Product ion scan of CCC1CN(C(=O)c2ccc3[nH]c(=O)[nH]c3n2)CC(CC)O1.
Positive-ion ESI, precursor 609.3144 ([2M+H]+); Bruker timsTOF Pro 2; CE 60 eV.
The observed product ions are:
m/e	84.0806	126.1295	134.0356	144.1387	162.0303	305.1596
Abundance	0.030	0.111	0.269	0.088	1.000	0.058
Collision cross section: 255.8
